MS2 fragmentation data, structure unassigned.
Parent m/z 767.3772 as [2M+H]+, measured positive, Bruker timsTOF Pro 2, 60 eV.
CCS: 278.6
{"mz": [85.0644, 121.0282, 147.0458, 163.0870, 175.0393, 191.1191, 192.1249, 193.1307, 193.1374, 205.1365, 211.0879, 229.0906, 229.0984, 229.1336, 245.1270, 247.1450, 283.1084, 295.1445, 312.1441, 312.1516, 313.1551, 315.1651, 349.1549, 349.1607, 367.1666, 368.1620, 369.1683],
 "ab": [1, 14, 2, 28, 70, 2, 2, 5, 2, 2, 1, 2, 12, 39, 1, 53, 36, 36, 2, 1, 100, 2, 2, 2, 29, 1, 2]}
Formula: C21H25N3O4
Smiles: NC(=O)c1ccccc1OCCC(=O)Nc1ccc(NC2CCOCC2)cc1
